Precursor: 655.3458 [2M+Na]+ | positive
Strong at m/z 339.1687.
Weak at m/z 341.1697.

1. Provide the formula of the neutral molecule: C18H24N2O3
2. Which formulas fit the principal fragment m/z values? 339.1687 C18H24N2NaO3+
3. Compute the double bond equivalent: 8
4. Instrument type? Bruker timsTOF Pro 2
5. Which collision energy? 40 eV
6. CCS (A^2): 286.2
